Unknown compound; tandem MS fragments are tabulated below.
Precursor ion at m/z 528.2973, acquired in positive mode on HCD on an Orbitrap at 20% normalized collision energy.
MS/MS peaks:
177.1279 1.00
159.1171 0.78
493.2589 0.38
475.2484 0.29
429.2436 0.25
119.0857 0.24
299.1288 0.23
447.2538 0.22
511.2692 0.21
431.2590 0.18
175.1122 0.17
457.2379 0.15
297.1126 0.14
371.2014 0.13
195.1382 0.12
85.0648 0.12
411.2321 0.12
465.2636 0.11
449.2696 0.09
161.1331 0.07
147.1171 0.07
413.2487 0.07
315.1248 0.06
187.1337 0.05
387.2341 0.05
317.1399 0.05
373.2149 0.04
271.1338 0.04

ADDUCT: [M+NH4]+
NEUTRAL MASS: 510.2618
FRAGMENTS: 493.2589 C30H37O6+; 475.2484 C30H35O5+; 429.2436 C29H33O3+; 177.1279 C12H17O+; 159.1171 C12H15+
FORMULA: C30H38O7
CLASS: Lipids and lipid-like molecules / Prenol lipids
NP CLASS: Terpenoids > Sesquiterpenoids
SMILES: C1(CCC(C)=O)=CCC2C(CC1C)OC(=O)C21CC2CC3C(=C)C(=O)OC3CC(C)C2(O)C=C1C(C)=O
REPORTED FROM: Xanthium strumarium, Xanthium pungens
